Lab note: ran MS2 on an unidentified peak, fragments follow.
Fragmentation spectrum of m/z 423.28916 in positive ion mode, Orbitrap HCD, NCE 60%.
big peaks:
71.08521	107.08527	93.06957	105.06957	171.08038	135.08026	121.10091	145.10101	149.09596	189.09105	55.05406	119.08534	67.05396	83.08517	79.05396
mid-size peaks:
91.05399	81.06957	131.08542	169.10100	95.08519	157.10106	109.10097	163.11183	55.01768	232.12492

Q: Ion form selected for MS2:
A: [M+H-2H2O]+
Q: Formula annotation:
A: C28H42O5
Q: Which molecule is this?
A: 3,5,9,23-Tetrahydroxy-18,22-cycloergosta-6,8(14)-dien-11-one
Q: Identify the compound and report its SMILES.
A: CC(C)C(C)C(O)C1CC23CC(=O)C4(O)C(=C2CCC3C1C)C=CC1(O)CC(O)CCC14C
